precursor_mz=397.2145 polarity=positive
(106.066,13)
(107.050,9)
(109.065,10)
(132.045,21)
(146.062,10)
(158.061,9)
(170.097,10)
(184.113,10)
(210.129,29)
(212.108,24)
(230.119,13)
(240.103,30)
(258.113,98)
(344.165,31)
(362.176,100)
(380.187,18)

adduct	[M+NH4]+
candidate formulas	C18H28F3NO2S (+3.7 ppm), C13H29N7O2S2 (-4.6 ppm), C23H25NO4 (+6.1 ppm); 62 CHNOPSFCl formulas within 10 ppm
formula	C23H25NO4
fragments	362.176 C23H24NO3+; 344.165 C23H22NO2+; 258.113 C15H16NO3+
rdbe	12
groups	carboxylic acid; amide; benzene ring
smiles	c1(NC(=O)C2CC3(C2)CC3C(=O)O)cccc(COCCc2ccccc2)c1
instrument	Bruker timsTOF Pro 2
collision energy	20/40/60 eV combined
ccs	268.7
